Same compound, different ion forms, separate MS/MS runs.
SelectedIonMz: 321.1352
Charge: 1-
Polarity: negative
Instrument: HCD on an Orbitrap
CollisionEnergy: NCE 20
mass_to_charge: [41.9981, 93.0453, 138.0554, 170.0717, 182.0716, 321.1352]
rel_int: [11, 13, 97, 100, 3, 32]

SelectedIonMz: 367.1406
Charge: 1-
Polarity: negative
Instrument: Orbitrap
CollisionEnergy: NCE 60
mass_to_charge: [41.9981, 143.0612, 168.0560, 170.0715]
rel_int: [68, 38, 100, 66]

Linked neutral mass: 322.1425 from 321.1352 as [M-H]-; 322.1424 from 367.1406 as [M+HCOO]-
Q: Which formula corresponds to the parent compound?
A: C18H18N4O2
Q: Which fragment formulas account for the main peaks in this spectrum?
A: from the [M+HCOO]- precursor, 170.0715 C10H8N3-; 168.0560 C10H6N3-; 143.0612 C9H7N2-; 41.9981 CNO-
Q: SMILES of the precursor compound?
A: Cc1cc(C(=O)N2CCc3[nH]cnc3C2c2cccnc2)oc1C
